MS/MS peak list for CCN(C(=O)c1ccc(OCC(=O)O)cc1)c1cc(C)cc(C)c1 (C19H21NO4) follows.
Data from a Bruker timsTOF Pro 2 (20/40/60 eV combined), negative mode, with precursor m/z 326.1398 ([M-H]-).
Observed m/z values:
- DOMINANT: 268.135 [C17H18NO2-]
- INTERMEDIATE: 146.098 [C10H12N-],148.113 [C10H14N-]
- MINOR: 92.027 [C6H4O-],120.021 [C7H4O2-],120.082 [C8H10N-],121.029 [C7H5O2-],238.088 [C15H12NO2-]
Collision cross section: 182.6
